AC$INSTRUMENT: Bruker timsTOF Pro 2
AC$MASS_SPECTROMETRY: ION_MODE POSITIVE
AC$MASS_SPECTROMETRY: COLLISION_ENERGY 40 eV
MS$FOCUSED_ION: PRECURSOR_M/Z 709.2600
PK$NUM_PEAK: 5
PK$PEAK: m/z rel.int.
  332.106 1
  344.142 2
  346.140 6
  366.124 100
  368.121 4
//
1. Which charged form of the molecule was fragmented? [2M+Na]+
2. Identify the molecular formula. C17H23ClFNO3
3. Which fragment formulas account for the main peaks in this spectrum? 366.124 C17H23ClFNNaO3+
